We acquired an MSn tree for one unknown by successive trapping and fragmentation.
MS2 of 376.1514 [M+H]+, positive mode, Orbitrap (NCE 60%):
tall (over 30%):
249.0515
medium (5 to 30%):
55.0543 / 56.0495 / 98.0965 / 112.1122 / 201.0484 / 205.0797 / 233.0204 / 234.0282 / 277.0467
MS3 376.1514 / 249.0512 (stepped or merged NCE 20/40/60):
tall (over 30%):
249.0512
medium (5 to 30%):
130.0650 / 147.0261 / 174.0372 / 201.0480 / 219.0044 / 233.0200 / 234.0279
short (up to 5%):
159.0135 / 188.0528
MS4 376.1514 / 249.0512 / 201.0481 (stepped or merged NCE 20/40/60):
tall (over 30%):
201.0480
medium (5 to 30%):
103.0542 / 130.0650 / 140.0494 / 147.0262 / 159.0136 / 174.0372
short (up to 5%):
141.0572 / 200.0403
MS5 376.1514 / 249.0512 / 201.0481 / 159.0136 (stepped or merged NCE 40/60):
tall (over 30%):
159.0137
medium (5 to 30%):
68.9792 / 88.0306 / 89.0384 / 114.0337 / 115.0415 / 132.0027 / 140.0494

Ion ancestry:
C19H26N3OS2+, minus C7H13NO gives C12H13N2S2+, minus CH4S gives C11H9N2S+, minus C2H4N gives C9H5NS+
1. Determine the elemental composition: C19H25N3OS2
2. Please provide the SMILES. CC1CCN(C(=O)CSc2ncnc3sc4c(c23)CCC(C)C4)CC1
